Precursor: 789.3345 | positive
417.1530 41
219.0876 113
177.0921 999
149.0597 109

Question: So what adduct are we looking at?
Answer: [2M+H]+
Question: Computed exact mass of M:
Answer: 394.1641
Question: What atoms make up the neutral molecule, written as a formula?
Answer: C21H22N4O4
Question: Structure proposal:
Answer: c1(C(CC)NC(=O)CCc2nc(-c3ccccn3)no2)ccc2c(c1)OCCO2
Question: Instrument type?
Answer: Bruker timsTOF Pro 2
Question: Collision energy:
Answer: 60 eV
Question: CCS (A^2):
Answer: 263.9
